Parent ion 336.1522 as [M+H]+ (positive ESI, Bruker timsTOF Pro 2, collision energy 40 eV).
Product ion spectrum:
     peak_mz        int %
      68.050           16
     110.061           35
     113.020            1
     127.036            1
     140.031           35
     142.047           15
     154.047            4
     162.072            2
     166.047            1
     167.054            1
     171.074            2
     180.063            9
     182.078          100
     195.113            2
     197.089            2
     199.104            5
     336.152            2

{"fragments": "199.104 C10H13F2N2+, 182.078 C10H10F2N+, 180.063 C10H8F2N+, 154.047 C8H6F2N+, 142.047 C7H6F2N+, 140.031 C7H4F2N+, 68.050 C4H6N+", "formula": "C17H19F2N3O2", "rdbe": "9", "smiles": "Cc1noc(C)c1CC(=O)NC1CCN(c2ccc(F)cc2F)C1"}
